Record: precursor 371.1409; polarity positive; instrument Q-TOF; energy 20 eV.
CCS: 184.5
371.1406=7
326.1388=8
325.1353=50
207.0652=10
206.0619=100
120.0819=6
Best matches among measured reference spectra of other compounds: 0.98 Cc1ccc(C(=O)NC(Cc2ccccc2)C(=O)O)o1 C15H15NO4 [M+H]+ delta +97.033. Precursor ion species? [M+H]+. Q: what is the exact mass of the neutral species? 370.1329. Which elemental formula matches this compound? C20H19FN2O4. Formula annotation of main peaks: 325.1353 C19H18FN2O2+, 206.0619 C11H9FNO2+. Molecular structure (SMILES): O=C(NC(Cc1ccccc1)C(=O)O)c1cc(N2CCCC2=O)ccc1F. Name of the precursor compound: 2-{[2-fluoro-5-(2-oxopyrrolidin-1-yl)phenyl]formamido}-3-phenylpropanoic acid.
